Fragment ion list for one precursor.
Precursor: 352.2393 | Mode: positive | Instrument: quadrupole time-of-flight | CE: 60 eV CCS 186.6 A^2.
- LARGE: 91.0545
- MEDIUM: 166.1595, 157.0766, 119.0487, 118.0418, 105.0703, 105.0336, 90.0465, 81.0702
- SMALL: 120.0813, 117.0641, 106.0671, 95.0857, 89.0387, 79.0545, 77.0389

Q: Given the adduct [M+H]+, what is the neutral mass? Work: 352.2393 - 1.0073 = 351.2320 Da.
10 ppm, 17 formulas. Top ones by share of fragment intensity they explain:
C19H30FN3O2 -0.5 ppm, 89%
C20H34NO2P -2.0 ppm, 89%
C22H29N3O +2.7 ppm, 93%
Record: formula C22H29N3O; mass accuracy +2.7 ppm; RDBE 10; chosen by fragment support.
Reading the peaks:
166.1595 C11H20N+, loss of C11H10N2O
157.0766 C10H9N2+, loss of C12H21NO
120.0813 C8H10N+, loss of C14H20N2O
119.0487 C8H7O+, loss of C14H23N3
105.0703 C8H9+, loss of C14H21N3O
105.0336 C7H5O+, loss of C15H25N3; benzoyl
91.0545 C7H7+, loss of C15H23N3O; benzyl/tropylium
90.0465 C7H6+, loss of C15H24N3O
81.0702 C6H9+, loss of C16H21N3O
Pieces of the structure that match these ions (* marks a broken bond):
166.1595 *N1CCC(C)C2(CCCCC2)C1
157.0766 *c1ccc(Cn2cccn2)cc1
119.0487 *Cc1ccc(C(*)=O)cc1
105.0336 *C(=O)c1ccc(*)cc1
Structure: CC1CCN(C(=O)c2ccc(Cn3cccn3)cc2)CC12CCCCC2 (C22H29N3O).
